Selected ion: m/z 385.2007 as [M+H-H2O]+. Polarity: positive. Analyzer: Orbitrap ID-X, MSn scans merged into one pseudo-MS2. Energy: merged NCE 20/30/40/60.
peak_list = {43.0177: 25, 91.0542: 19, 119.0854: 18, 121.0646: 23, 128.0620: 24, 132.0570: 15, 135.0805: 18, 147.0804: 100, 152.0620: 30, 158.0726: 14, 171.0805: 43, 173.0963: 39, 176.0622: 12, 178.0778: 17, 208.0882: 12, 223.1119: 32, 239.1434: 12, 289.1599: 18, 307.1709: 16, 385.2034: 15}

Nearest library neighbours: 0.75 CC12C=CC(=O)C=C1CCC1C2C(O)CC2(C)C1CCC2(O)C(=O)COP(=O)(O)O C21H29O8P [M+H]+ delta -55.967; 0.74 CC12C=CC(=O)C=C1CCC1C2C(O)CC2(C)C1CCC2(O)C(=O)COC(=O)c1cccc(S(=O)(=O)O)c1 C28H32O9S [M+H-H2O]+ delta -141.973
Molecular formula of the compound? C23H30O6
So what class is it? Lipids and lipid-like molecules > Steroids and steroid derivatives > Pregnane steroids
NP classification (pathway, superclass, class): Terpenoids > Steroids
Elucidated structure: CC(=O)OCC(=O)C1(O)CCC2C3CCC4=CC(=O)C=CC4(C)C3C(O)CC21C
Name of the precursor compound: prednisolone acetate
